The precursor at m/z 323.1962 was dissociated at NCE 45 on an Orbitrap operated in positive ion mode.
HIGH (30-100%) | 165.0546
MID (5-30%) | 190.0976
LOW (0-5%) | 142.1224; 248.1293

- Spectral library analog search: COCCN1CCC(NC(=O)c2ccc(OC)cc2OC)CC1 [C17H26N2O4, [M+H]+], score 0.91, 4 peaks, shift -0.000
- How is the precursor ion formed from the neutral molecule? [M+H]+
- Which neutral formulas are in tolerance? C17H26N2O4 (-1.0 ppm), C10H23FN8O3 (+3.8 ppm), C17H29ClF2O (+4.4 ppm), C14H27FN2O5 (-4.6 ppm); 12 CHNOPSFCl formulas within 5 ppm
- Give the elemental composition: C17H26N2O4
- Identify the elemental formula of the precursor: C17H27N2O4+
- Any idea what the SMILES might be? CCOC(=O)N1CCN(CC(O)COCc2ccccc2)CC1
